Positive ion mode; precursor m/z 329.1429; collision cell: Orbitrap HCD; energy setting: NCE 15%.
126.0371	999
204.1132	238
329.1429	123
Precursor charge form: [M+H]+
Formula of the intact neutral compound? C17H20N4OS
Interpreted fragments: 204.1132 C11H14N3O+; 126.0371 C6H8NS+
Substructures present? tertiary amine; benzene ring; piperazine; thiazole
Identify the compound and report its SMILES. Cc1nc(C)c(CN2CCN(c3nc4ccccc4o3)CC2)s1
Exam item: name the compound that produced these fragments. 2-{4-[(2,4-dimethyl-1,3-thiazol-5-yl)methyl]piperazin-1-yl}-1,3-benzoxazole
